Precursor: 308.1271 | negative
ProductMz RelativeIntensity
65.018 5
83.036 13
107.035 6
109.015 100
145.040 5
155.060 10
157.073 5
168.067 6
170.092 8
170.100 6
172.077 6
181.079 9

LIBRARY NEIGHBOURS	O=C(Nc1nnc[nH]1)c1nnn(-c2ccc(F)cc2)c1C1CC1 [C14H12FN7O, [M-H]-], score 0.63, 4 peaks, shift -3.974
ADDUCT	[M-H]-
NEUTRAL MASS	309.1338
FORMULA	C15H15N7O
FRAGMENTS	155.060 C10H7N2-, 109.015 C3HN4O-, 83.036 C2H3N4-
SMILES	Cc1ccc(-n2nnc(C(=O)Nc3nnc[nH]3)c2C2CC2)cc1
INSTRUMENT	Bruker timsTOF Pro 2
COLLISION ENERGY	60 eV
CCS	179.0
